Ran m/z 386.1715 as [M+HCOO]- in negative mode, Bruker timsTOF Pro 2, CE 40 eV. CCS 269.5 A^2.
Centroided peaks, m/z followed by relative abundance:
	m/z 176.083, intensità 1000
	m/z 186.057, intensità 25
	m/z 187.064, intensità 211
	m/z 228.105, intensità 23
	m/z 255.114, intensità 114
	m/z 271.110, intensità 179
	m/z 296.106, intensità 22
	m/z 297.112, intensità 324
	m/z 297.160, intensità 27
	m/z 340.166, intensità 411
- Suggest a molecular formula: C19H23N3O3
- Title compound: 3-[(3aS,6aS)-3a-[3-(propan-2-yl)-1,2,4-oxadiazol-5-yl]-octahydrocyclopenta[c]pyrrole-2-carbonyl]phenol
- SMILES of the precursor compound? CC(C)c1noc(C23CCCC2CN(C(=O)c2cccc(O)c2)C3)n1
